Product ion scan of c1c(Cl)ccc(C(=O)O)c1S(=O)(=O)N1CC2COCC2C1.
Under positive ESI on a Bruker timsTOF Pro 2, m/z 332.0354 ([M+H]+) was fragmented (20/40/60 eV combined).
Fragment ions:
x:97.0654 intensity:34.2 assignment:C6H9O+, x:99.0000 intensity:17.7
x:154.9903 intensity:28.8 assignment:C7H4ClO2+, x:202.9566 intensity:36.6 assignment:C7H4ClO3S+
x:218.9514 intensity:22.4 assignment:C7H4ClO4S+, x:229.9672 intensity:33.3 assignment:C8H5ClNO3S+
x:314.0250 intensity:100.0 assignment:C13H13ClNO4S+
CCS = 164.3
